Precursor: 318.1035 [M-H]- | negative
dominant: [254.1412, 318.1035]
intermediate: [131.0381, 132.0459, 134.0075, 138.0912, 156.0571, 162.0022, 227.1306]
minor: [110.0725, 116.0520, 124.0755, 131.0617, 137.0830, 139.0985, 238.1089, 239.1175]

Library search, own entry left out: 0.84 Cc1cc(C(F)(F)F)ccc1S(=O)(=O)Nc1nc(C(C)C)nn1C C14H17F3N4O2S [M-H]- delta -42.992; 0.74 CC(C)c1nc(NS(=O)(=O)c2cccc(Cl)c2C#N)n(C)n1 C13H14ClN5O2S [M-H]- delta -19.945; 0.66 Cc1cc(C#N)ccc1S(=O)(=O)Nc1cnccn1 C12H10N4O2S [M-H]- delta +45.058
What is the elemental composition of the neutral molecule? C14H17N5O2S
Report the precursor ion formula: C14H16N5O2S-
Note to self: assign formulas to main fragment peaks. 162.0022 C8H4NOS-; 139.0985 C6H11N4-; 134.0075 C7H4NS-
Can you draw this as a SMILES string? c1(C)cc(C#N)ccc1S(=O)(=O)Nc1nc(C(C)C)nn1C
Which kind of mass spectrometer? Bruker timsTOF Pro 2
Energy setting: 20/40/60 eV combined
Collision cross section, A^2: 172.8
